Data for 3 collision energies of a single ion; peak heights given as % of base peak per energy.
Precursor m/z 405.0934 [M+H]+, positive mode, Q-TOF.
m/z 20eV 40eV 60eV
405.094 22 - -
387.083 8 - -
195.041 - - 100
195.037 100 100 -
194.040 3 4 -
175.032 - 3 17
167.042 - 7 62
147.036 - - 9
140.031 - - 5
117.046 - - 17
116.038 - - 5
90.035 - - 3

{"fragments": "167.042 C8H5F2N2+", "formula": "C19H15ClF2N4O2", "name": "N-[1-(3-chlorophenyl)-2-oxopyrrolidin-3-yl]-2-(difluoromethyl)-1H-1,3-benzodiazole-5-carboxamide", "smiles": "N1(c2cccc(Cl)c2)CCC(NC(=O)c2ccc3[nH]c(C(F)F)nc3c2)C1=O"}
